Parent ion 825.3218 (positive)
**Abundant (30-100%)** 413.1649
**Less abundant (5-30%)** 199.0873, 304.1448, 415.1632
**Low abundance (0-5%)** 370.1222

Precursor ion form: [2M+H]+. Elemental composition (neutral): C21H24N4O3S. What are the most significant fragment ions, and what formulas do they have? 304.1448 C19H18N3O+; 199.0873 C12H11N2O+. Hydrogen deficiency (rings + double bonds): 12. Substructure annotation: amide, sulfonamide, benzene ring, pyrazole. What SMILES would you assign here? Cc1cccc(-n2ncc(C(=O)Nc3cc(S(=O)(=O)N(C)C)ccc3C)c2C)c1. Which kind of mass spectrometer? Bruker timsTOF Pro 2. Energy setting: stepped 20/40/60 eV. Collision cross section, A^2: 282.8.
